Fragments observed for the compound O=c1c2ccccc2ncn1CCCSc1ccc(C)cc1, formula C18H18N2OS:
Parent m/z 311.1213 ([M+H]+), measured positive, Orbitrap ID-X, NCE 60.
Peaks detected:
44.9791 ... 36
73.0102 ... 6
79.0537 ... 3
91.0538 ... 5
93.0695 ... 5
123.0258 ... 36
129.0443 ... 4
137.0415 ... 100
147.0548 ... 5
159.0548 ... 3
163.0573 ... 5
165.0729 ... 3
